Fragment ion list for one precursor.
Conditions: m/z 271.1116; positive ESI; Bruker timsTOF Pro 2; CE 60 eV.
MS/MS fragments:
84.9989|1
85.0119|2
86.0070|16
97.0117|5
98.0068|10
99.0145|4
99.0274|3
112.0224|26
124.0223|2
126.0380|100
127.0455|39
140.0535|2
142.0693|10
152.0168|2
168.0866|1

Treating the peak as [M+H]+ leaves a neutral of 271.1116 - 1.0073 = 270.1043 Da.
Formula: C12H18N2O3S, +1.9 ppm, RDBE 5 (one of 27 candidates at 10 ppm).
Peak-by-peak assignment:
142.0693 C7H12NS+, loss of C5H7NO3
127.0455 C6H9NS+, loss of C6H10NO3
126.0380 C6H8NS+, loss of C6H11NO3
86.0070 C3H4NS+, loss of C9H15NO3
Formula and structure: C12H18N2O3S; C(=O)(NC(CC)C(=O)O)c1scnc1C(C)(C)C
